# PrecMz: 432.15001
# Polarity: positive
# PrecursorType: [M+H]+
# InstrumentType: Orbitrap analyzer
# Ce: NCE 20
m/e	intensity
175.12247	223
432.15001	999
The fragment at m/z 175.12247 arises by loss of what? C9H5F6NO
What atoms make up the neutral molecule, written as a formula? C20H19F6N3O
What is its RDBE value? 10
Assigned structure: O=C(CN1CCN(c2ccccc2)CC1)Nc1cc(C(F)(F)F)cc(C(F)(F)F)c1
